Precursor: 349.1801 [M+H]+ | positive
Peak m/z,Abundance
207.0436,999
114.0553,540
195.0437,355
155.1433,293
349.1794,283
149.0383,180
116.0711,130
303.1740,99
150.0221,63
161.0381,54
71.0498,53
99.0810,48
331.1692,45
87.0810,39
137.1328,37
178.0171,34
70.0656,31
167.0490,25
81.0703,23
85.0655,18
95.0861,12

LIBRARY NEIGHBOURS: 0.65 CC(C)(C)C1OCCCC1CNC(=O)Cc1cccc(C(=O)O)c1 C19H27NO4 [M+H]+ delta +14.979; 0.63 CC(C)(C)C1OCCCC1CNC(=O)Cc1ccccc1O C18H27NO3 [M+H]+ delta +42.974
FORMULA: C15H28N2O5S
FRAGMENTS: 207.0436 C6H11N2O4S+; 195.0437 C5H11N2O4S+; 155.1433 C10H19O+; 116.0711 C5H10NO2+; 114.0553 C5H8NO2+
GROUPS: carboxylic acid, sulfonamide, pyrrolidine
SMILES: N(CC1CCCOC1C(C)(C)C)S(=O)(=O)N1CCCC1C(=O)O
INSTRUMENT: Bruker timsTOF Pro 2
COLLISION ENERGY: 20 eV
CCS: 176.7
